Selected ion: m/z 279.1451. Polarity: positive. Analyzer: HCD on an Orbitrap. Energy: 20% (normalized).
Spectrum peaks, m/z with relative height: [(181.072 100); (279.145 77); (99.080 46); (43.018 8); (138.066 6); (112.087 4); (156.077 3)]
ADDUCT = [M+H]+
FORMULA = C13H18N4O3
CLASS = Purines and purine derivatives
GROUPS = ketone; imidazole; pyrimidine
SMILES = CC(=O)CCCCn1c(=O)c2c(ncn2C)n(C)c1=O
NAME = pentoxifylline
